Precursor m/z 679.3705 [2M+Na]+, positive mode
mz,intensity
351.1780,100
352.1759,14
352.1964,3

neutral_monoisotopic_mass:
328.1899
Empirical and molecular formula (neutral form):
C18H24N4O2
Which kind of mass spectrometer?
Bruker timsTOF Pro 2
Which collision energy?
stepped 20/40/60 eV
Collision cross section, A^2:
263.4
